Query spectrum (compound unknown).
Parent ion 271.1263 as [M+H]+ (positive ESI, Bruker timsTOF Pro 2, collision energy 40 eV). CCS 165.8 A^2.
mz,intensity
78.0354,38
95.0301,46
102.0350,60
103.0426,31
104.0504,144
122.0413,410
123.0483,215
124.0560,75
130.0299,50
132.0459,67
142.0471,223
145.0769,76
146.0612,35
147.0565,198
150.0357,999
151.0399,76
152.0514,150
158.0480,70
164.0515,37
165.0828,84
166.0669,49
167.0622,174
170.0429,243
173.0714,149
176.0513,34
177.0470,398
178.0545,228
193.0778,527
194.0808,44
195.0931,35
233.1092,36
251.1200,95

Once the [M+H]+ adduct is accounted for, M = 271.1263 - 1.0073 = 270.1190 Da.
Of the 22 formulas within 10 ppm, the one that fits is C13H16F2N2O2 (+3.8 ppm, RDBE 6).
Can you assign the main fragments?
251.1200 C13H16FN2O2+, loss of hydrogen fluoride (FH)
173.0714 C10H9N2O+, loss of C3H8F2O
170.0429 C8H6F2NO+, loss of C5H11NO
158.0480 C9H6N2O+, loss of C4H11F2O
142.0471 C7H6F2N+, loss of C6H11NO2
124.0560 C7H7FN+, loss of C6H10FNO2
123.0483 C7H6FN+, loss of C6H11FNO2
These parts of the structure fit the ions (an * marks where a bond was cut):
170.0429 *C(=O)c1ccc(C(C)(F)F)nc1
142.0471 *c1ccc(C(C)(F)F)nc1
Result: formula C13H16F2N2O2, SMILES CC1(O)CC(NC(=O)c2ccc(C(C)(F)F)nc2)C1
